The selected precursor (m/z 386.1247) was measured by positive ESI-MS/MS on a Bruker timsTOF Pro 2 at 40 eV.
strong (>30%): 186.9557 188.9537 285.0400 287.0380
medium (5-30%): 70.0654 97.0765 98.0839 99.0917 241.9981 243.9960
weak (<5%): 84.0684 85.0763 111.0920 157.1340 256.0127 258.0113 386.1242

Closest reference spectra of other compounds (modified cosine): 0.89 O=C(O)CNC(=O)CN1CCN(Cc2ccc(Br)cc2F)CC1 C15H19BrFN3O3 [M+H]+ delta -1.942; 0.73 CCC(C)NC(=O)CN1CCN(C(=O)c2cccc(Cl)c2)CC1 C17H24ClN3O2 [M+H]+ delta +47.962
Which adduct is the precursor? [M+H]+
What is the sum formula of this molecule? C17H25BrFN3O
Fragment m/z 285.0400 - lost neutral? C5H11NO
Which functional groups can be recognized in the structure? amide; tertiary amine; benzene ring; piperazine; aryl fluoride; aryl bromide
Candidate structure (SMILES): CCC(C)NC(=O)CN1CCN(Cc2ccc(Br)cc2F)CC1
